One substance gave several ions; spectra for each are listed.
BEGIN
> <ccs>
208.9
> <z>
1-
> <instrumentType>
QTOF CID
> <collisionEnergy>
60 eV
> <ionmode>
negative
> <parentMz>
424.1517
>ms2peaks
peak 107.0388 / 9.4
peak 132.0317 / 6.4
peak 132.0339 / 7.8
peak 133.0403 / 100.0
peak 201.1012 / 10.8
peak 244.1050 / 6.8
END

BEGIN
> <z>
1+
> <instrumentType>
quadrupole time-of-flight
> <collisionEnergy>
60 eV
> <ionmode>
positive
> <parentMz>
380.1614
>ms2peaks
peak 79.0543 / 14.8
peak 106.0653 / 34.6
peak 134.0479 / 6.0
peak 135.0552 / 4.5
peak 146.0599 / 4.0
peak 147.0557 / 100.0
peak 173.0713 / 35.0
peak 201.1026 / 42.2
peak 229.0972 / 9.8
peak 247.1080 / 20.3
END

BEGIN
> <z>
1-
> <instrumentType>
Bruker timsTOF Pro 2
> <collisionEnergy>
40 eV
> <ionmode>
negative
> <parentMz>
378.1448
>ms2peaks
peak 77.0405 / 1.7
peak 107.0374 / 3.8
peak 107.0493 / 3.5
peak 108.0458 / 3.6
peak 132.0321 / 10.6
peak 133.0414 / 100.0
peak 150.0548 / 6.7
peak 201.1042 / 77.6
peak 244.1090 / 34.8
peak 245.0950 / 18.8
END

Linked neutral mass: 379.1535 from 424.1517 as [M+HCOO]-, 379.1541 from 380.1614 as [M+H]+, 379.1521 from 378.1448 as [M-H]-
Q: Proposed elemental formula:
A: C21H21N3O4
Q: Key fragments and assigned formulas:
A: from the [M+H]+ precursor, 247.1080 C13H15N2O3+, 201.1026 C12H13N2O+, 173.0713 C10H9N2O+, 147.0557 C8H7N2O+, 106.0653 C7H8N+
Q: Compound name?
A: carbamoyl(phenyl)methyl 1-(1,3-benzoxazol-2-yl)piperidine-4-carboxylate
Q: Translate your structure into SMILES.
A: NC(=O)C(OC(=O)C1CCN(c2nc3ccccc3o2)CC1)c1ccccc1
